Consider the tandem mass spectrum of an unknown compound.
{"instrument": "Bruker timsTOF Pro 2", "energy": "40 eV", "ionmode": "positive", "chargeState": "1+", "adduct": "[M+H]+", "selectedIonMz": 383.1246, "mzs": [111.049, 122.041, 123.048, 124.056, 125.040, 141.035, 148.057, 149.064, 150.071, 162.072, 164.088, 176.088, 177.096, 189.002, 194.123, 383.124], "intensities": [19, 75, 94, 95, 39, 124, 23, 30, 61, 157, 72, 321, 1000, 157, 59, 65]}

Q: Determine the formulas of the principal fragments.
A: 189.002 C7H6FO3S+, 150.071 C9H9FN+, 125.040 C7H6FO+, 124.056 C7H7FN+
Q: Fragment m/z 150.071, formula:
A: C9H9FN+
Q: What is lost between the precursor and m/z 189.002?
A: C11H15FN2
Q: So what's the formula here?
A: C18H20F2N2O3S
Q: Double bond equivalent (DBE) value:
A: 9
Q: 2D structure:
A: COc1ccc(S(=O)(=O)NCC2CCN(c3ccc(F)cc3)C2)c(F)c1
